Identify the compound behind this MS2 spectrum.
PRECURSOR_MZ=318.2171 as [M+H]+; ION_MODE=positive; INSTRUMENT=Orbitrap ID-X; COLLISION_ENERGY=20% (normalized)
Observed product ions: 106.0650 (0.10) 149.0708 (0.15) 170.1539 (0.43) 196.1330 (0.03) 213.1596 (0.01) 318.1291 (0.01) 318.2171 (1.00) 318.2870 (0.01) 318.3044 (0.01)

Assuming [M+H]+, subtracting the adduct gives 318.2171 - 1.0073 = 317.2098 Da for the neutral.
At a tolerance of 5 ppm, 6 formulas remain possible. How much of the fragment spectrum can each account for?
C8H25F2N9O2 -0.3 ppm, 4%
C18H27N3O2 -1.6 ppm, 100%
C11H24FN9O +3.3 ppm, 74%
C11H27N9S -3.7 ppm, 14%
best_formula=C18H27N3O2 ppm_error=-1.6 rdbe=7
Fragment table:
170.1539 C10H20NO+, loss of C8H8N2O
149.0708 C8H9N2O+, loss of C10H19NO
106.0650 C7H8N+, loss of C11H20N2O2
Fragments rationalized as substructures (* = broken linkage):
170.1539 *N1CCC(C2CCOCC2)CC1
149.0708 *C(=O)NCCc1cccnc1
106.0650 *CCc1cccnc1
Assigned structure O=C(NCCc1cccnc1)N1CCC(C2CCOCC2)CC1; molecular formula C18H27N3O2.
